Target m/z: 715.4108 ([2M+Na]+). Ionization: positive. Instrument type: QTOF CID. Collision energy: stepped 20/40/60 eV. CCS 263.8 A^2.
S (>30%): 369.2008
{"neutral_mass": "346.2117", "formula": "C17H26N6O2", "rdbe": "8"}
